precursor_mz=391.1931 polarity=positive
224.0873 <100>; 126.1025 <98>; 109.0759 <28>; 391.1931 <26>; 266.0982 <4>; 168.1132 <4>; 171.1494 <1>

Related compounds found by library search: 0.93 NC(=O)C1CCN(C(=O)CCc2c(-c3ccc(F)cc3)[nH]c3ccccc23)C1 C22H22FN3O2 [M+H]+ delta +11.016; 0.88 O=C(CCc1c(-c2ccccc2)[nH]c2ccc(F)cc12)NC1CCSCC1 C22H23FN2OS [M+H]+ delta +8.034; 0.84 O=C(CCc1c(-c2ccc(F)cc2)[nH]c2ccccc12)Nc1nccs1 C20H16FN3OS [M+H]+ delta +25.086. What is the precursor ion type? [M+H]+. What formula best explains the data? C23H23FN4O. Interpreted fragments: 224.0873 C15H11FN+; 126.1025 C6H12N3+; 109.0759 C6H9N2+. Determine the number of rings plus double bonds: 14. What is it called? 3-(5-fluoro-2-phenyl-1H-indol-3-yl)-N-[2-(1-methyl-1H-pyrazol-4-yl)ethyl]propanamide. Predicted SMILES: Cn1cc(CCNC(=O)CCc2c(-c3ccccc3)[nH]c3ccc(F)cc23)cn1. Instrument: Orbitrap ID-X. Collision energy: NCE 20.
